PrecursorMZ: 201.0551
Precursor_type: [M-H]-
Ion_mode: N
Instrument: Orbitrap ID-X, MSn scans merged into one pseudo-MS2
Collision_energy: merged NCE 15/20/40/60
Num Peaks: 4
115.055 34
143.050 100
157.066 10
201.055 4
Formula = C12H10O3
Class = Benzene and substituted derivatives / Phenoxyacetic acid derivatives
Name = 2-Naphthoxyacetic acid
Smiles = O=C(O)COc1ccc2ccccc2c1
